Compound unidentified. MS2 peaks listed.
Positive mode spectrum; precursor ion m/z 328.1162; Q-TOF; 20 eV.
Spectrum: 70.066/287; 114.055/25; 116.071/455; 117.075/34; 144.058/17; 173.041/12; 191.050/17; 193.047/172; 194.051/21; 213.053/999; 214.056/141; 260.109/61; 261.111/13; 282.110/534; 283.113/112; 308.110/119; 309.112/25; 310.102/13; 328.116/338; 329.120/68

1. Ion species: [M+H]+
2. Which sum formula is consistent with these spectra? C16H16F3NO3
3. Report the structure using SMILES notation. O=C(O)C1CCCN1C(=O)C1CC1c1ccccc1C(F)(F)F
